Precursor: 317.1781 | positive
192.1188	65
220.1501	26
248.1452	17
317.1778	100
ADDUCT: [M+H]+
CANDIDATE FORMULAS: C17H21FN4O (+2.8 ppm), C13H26F2O6 (+3.4 ppm), C17H29FS2 (+4.3 ppm), C16H25FO5 (+7.0 ppm), C10H18F2N10 (+7.7 ppm); 24 CHNOPSFCl formulas within 10 ppm
FORMULA: C17H21FN4O
RDBE: 9
SMILES: Fc1ccc(CC2CCN(C(=O)C(C)n3cncn3)CC2)cc1
INSTRUMENT: Bruker timsTOF Pro 2
COLLISION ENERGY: 20 eV
CCS: 180.1
